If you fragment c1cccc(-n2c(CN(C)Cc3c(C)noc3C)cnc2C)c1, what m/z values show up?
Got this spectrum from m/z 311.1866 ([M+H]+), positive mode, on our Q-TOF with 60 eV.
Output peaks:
68.0503:15 C4H6N+|91.0549:87|117.0579:48|118.0656:100|130.0659:14|159.0921:87 C10H11N2+|171.0921:17 C11H11N2+
